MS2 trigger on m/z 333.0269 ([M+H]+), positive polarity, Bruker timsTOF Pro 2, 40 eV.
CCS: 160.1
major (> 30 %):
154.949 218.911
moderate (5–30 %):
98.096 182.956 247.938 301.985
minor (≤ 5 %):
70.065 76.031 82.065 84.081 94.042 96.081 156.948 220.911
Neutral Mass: 332.0194
Precursor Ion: C12H18BrN2O2S+
Fragments: 301.985 C11H13BrNO2S+; 247.938 C7H7BrNO2S+; 218.911 C6H4BrO2S+; 154.949 C6H4Br+; 98.096 C6H12N+
Formula: C12H17BrN2O2S
Rdbe: 5
Groups: secondary amine; sulfonamide; benzene ring; pyrrolidine; aryl bromide
Smiles: CNCC1CCCN1S(=O)(=O)c1ccccc1Br
